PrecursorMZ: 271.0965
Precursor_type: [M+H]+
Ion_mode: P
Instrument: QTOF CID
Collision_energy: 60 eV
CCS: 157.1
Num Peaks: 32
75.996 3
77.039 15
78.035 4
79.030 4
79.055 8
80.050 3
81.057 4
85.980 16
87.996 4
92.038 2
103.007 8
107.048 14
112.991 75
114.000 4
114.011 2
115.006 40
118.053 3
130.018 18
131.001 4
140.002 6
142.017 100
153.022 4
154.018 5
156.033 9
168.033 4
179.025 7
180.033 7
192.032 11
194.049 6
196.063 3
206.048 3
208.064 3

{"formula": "C11H15ClN4O2", "name": "2-[1-(5-chloropyrimidin-2-yl)piperidin-4-yl]-2-hydroxyacetamide", "smiles": "NC(=O)C(O)C1CCN(c2ncc(Cl)cn2)CC1"}
